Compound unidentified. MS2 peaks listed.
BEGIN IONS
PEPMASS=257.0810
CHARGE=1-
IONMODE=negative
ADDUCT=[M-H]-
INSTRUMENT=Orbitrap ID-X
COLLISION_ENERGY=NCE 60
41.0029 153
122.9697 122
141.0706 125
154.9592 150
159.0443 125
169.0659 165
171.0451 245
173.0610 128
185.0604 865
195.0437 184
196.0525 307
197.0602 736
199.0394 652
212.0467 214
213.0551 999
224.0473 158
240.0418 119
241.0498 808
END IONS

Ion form [M-H]-; neutral M computed as 257.0810 + 1.0073 = 258.0883.
5 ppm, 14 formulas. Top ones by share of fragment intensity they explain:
C10H15ClN4O2 -0.3 ppm, 91%
C15H14O4 -3.6 ppm, 91%
C6H16FN4O4P -4.0 ppm, 91%
Parsimony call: C15H14O4 (-3.6 ppm, RDBE 9) beats C10H15ClN4O2, which covers the fragments equally but needs more heteroatom kinds.
Breaking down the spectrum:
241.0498 C14H9O4-, loss of CH4
224.0473 C14H8O3-, loss of CH5O
213.0551 C13H9O3-, loss of C2H4O
197.0602 C13H9O2-, loss of C2H4O2
196.0525 C13H8O2-, loss of C2H5O2
195.0437 C13H7O2-, loss of C2H6O2
Here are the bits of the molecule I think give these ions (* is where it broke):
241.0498 *Oc1ccc(C=Cc2cc(O)cc(O)c2)cc1O
Verdict: Rhapontigenin, formula C15H14O4, SMILES COc1ccc(C=Cc2cc(O)cc(O)c2)cc1O.
Stereoisomers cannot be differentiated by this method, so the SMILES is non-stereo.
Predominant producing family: Polygonaceae
